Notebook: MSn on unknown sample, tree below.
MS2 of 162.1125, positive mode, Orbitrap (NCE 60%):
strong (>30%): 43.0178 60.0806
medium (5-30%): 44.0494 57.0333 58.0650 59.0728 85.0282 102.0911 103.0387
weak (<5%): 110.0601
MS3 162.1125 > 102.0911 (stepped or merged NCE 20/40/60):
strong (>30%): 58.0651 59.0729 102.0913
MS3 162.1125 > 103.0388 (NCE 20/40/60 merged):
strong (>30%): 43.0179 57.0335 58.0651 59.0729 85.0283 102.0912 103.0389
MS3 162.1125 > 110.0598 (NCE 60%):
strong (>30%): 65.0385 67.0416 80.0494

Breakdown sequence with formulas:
C7H16NO3+ -(C2H4O2)-> C5H12NO+
C7H16NO3+ -(C3H9N)-> C4H7O3+
C7H16NO3+ -(CH8O2)-> C6H8NO+
1. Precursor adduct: [M]+
2. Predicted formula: C7H16NO3+
3. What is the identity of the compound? L-carnitine
4. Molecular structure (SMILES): C[N+](C)(C)CC(O)CC(=O)O
